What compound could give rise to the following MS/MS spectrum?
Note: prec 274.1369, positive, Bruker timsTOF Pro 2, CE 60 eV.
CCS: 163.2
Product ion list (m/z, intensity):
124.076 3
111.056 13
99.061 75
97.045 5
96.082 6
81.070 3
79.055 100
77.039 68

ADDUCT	[M+H]+
NEUTRAL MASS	273.1289
FORMULA	C12H17F2N3O2
RDBE	5
SMILES	n1c(C)noc1CCNC(=O)C1CCC(F)(F)CC1
